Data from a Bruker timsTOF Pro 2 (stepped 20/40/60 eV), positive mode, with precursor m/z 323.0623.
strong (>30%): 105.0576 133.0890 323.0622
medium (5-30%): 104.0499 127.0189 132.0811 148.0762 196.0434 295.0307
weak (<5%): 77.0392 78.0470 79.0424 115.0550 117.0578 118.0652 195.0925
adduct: [M+H]+
formula: C15H15ClN2O2S
smiles: O=S(=O)(Nc1cccc(Cl)c1)c1ccc2c(c1)CCCN2
